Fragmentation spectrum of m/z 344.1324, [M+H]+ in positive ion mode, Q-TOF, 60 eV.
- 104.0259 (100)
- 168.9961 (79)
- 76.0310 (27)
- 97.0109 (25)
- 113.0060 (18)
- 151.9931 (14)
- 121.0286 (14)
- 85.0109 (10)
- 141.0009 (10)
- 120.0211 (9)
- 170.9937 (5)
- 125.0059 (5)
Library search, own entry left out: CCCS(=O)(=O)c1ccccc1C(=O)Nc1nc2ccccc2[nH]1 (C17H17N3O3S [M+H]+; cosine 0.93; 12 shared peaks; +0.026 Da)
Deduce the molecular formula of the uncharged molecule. C19H21NO3S
Exercise: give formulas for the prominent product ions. 168.9961 C7H5O3S+; 151.9931 C7H4O2S+; 141.0009 C6H5O2S+; 125.0059 C6H5OS+; 113.0060 C5H5OS+; 104.0259 C7H4O+; 97.0109 C5H5S+; 76.0310 C6H4+
Structure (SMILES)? CC1CN(C(=O)c2ccccc2S(=O)(=O)C(C)C)c2ccccc21
